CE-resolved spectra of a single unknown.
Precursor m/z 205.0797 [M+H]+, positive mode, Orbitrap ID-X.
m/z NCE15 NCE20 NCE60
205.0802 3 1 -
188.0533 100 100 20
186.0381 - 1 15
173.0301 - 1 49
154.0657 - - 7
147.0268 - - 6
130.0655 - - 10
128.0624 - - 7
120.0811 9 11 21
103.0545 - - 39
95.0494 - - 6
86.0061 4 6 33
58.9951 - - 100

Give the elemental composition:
C11H12N2S
Top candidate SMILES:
NC(Cc1ccccc1)c1nccs1
